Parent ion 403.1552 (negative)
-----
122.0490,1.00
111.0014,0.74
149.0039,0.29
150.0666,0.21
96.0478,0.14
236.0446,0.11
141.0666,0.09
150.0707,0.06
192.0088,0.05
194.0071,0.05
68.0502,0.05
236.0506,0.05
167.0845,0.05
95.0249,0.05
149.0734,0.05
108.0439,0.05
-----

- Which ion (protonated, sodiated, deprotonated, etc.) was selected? [M-H]-
- Determine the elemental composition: C20H25ClN4O3
- Fragmentation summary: 150.0666 C7H8N3O-; 149.0039 C8H4ClN-; 111.0014 C6H4Cl-
- Translate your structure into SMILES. Cc1noc(C2CCCN(C(=O)C(NC(=O)c3ccc(Cl)cc3)C(C)C)C2)n1
- What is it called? 4-chloro-N-{3-methyl-1-[3-(3-methyl-1,2,4-oxadiazol-5-yl)piperidin-1-yl]-1-oxobutan-2-yl}benzamide
- Instrument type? Bruker timsTOF Pro 2
- Energy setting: 60 eV
- Collision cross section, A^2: 202.7
